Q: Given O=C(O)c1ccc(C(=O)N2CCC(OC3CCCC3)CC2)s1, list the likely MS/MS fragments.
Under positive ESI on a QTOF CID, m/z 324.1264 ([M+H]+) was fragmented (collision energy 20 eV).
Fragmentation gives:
mz,intensity,formula
324.1276,121,C16H22NO4S+
256.0642,273,C11H14NO4S+
238.0538,999,C11H12NO3S+
184.0069,38,C7H6NO3S+
154.9804,237,C6H3O3S+
110.9905,27,C5H3OS+
